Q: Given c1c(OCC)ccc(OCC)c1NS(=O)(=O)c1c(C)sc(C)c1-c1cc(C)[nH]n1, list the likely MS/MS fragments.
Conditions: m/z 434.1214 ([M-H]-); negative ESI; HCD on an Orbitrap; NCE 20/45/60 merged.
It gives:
122.025 14
134.025 61
153.049 33
177.049 17
278.093 17
312.081 38
376.042 49
434.121 100
